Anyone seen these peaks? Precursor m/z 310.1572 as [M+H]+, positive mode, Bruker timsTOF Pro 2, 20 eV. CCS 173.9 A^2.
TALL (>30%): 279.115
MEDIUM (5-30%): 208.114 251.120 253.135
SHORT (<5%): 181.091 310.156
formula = C15H20FN3O3
precursor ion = C15H21FN3O3+
fragments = 279.115 C14H16FN2O3+, 251.120 C13H16FN2O2+, 208.114 C12H15FNO+
smiles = CNC(=O)NC(=O)C(C)N1CCOC(c2cccc(F)c2)C1
name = 1-{2-[2-(3-fluorophenyl)morpholin-4-yl]propanoyl}-3-methylurea
